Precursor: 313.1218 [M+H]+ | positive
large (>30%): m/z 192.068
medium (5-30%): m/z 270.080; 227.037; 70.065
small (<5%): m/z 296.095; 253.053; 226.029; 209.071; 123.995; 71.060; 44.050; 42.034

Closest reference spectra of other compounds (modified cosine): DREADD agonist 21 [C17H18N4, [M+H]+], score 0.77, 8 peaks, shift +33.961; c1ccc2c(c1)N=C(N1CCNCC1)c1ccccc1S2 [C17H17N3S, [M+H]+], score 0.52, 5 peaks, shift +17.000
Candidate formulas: C17H17ClN4 (+1.1 ppm), C9H18ClF5N4 (+1.6 ppm), C7H15ClF2N10 (+2.4 ppm); 27 CHNOPSFCl formulas within 5 ppm
So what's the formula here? C17H17ClN4
Fragmentation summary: 270.080 C15H13ClN3+, 227.037 C13H8ClN2+, 226.029 C13H7ClN2+, 192.068 C13H8N2+, 70.065 C4H8N+
In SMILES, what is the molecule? Clc1ccc2c(c1)N=C(N1CCNCC1)c1ccccc1N2
Proper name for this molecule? N-Desmethylclozapine
Which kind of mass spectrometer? Orbitrap ID-X
Which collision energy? NCE 60
